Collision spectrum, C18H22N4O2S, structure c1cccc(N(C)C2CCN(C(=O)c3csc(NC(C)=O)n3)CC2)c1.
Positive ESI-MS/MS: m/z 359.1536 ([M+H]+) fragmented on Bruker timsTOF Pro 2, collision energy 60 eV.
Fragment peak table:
above 30% of base peak: 126.9965 [C4H3N2OS+]
5-30%: 99.0015 [C3H3N2S+]	169.0071 [C6H5N2O2S+]
below 5%: 71.9905	141.0118 [C5H5N2OS+]
CCS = 180.5
